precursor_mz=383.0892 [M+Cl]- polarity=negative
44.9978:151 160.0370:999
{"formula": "C17H15F3N4O", "groups": "urea, benzene ring, imidazole, trifluoromethyl", "name": "N-(1,2-dimethyl-1H-benzimidazol-5-yl)-N'-[3-(trifluoromethyl)phenyl]urea", "smiles": "Cc1nc2cc(NC(=O)Nc3cccc(C(F)(F)F)c3)ccc2n1C", "instrument": "Orbitrap ID-X", "collision_energy": "60% (normalized)"}
